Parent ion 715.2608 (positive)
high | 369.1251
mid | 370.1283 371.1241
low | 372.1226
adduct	[2M+Na]+
neutral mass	346.1351
formula	C18H22N2O3S
instrument	Bruker timsTOF Pro 2
collision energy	20 eV
ccs	257.8
